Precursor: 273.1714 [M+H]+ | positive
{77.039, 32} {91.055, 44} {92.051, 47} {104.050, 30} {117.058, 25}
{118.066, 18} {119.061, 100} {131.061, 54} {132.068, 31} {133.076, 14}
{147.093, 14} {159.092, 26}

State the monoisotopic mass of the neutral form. 272.1637. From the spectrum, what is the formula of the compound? C15H20N4O. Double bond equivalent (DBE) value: 8. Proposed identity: N-{1-[(1-ethyl-1H-1,3-benzodiazol-2-yl)methyl]azetidin-3-yl}acetamide. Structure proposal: CCn1c(CN2CC(NC(C)=O)C2)nc2ccccc21. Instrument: Bruker timsTOF Pro 2. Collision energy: 60 eV. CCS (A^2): 161.0.
